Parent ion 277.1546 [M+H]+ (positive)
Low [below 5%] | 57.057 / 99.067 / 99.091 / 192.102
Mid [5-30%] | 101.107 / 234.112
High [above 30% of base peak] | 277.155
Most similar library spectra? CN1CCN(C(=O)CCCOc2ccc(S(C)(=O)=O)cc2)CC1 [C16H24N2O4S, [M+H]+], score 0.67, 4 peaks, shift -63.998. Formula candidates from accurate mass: C15H20N2O3 (-0.2 ppm), C13H22F2N2S (+0.5 ppm), C10H21ClN6O (+2.8 ppm), C9H21N6O2P (+3.5 ppm), C12H21FN2O4 (-4.4 ppm); 7 CHNOPSFCl formulas within 5 ppm. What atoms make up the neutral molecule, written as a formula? C15H20N2O3. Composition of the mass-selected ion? C15H21N2O3+. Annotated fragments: 234.112 C13H16NO3+; 101.107 C5H13N2+; 99.067 C5H9NO+. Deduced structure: CC(=O)c1ccc(OCC(=O)N2CCN(C)CC2)cc1. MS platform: Orbitrap ID-X. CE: NCE 20.
